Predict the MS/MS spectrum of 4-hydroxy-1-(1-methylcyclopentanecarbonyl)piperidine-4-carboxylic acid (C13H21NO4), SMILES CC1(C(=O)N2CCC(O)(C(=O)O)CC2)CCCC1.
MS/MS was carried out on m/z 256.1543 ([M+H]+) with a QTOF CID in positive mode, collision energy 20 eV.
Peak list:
+++, > 30 % | 83.0860 [C6H11+]; 256.1547 [C13H22NO4+]
++, 5–30 % | 111.0812 [C7H11O+]; 128.0720 [C6H10NO2+]; 146.0820 [C6H12NO3+]
+, ≤ 5 % | 100.0758 [C5H10NO+]
Collision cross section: 157.4
